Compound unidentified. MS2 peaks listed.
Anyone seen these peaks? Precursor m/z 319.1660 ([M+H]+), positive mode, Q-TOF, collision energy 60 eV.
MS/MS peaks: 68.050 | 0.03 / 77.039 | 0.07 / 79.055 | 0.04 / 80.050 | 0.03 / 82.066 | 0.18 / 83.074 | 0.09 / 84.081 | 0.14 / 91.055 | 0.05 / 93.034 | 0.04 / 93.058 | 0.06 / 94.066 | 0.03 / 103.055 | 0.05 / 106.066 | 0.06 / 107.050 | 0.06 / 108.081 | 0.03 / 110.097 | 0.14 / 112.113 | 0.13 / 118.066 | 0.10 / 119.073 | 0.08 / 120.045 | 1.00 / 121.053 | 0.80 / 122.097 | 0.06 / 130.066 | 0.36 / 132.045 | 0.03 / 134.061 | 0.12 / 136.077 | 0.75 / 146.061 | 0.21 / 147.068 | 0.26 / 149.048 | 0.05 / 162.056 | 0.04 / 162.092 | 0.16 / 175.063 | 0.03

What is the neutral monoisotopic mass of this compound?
318.1580
Exercise: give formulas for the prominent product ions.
147.068 C9H9NO+, 136.077 C8H10NO+, 130.066 C9H8N+, 121.053 C7H7NO+, 120.045 C7H6NO+
Which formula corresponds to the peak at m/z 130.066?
C9H8N+
Loss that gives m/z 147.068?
C8H14NO3
Which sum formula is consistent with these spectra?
C17H22N2O4
Double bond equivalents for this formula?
8
Detected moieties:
carboxylic acid; lactam; methoxy; tertiary amine; benzene ring; piperidine
Give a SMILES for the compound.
COc1ccccc1N1CCC(N2CCCCC2C(=O)O)C1=O
